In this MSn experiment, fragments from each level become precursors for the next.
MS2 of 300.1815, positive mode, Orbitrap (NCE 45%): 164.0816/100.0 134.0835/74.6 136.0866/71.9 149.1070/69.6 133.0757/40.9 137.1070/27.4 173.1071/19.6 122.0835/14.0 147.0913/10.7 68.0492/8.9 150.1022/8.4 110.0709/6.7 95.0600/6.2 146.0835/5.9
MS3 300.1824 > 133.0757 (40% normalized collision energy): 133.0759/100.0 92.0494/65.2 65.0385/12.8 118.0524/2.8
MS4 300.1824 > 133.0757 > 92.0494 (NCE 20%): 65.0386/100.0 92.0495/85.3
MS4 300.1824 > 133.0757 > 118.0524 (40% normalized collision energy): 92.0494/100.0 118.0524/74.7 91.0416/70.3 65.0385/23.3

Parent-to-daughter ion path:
C16H22N5O+ -(C8H13N3O)-> C8H9N2+ -(C2H3N)-> C6H6N+
C16H22N5O+ -(C8H13N3O)-> C8H9N2+ -(CH3)-> C7H6N2+
Adduct	[M+H]+
Formula	C16H21N5O
Smiles	Cc1nc2n(n1)CC(C(=O)Nc1ccccc1N(C)C)CC2
